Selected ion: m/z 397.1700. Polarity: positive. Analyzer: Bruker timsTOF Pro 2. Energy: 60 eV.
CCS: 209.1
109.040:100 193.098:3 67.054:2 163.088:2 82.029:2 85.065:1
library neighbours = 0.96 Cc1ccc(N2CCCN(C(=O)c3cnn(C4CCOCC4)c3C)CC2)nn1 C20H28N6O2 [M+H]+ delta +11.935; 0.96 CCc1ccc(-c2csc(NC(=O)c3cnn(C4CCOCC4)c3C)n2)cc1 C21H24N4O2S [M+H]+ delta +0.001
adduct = [M+H]+
neutral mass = 396.1620
candidate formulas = C16H27F2N2O5P (+0.4 ppm), C21H24N4O2S (+1.8 ppm), C10H26F2N6O6S (+6.2 ppm), C11H19F3N10O3 (+8.5 ppm); 117 CHNOPSFCl formulas within 10 ppm
formula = C21H24N4O2S
fragments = 193.098 C10H13N2O2+, 109.040 C5H5N2O+
smiles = Cc1ccc(-c2nc(NC(=O)c3cnn(C4CCOCC4)c3C)sc2C)cc1
name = 5-methyl-N-[5-methyl-4-(4-methylphenyl)-1,3-thiazol-2-yl]-1-(oxan-4-yl)-1H-pyrazole-4-carboxamide
